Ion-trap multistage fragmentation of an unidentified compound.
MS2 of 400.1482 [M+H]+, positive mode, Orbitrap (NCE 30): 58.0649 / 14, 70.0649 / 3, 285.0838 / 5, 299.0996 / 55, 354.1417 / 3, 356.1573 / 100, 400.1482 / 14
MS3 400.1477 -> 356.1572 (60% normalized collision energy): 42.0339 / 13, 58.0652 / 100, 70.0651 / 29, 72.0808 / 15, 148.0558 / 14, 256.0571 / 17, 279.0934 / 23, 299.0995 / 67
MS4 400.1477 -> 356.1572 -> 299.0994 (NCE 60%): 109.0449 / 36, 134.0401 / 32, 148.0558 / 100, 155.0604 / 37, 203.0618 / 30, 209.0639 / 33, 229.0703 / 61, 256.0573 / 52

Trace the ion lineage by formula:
C21H20F2N3O3+ -(CO2)-> C20H20F2N3O+ -(C3H7N)-> C17H13F2N2O+
{"formula": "C21H19F2N3O3", "name": "Difloxacin", "smiles": "CN1CCN(c2cc3c(cc2F)c(=O)c(C(=O)O)cn3-c2ccc(F)cc2)CC1"}
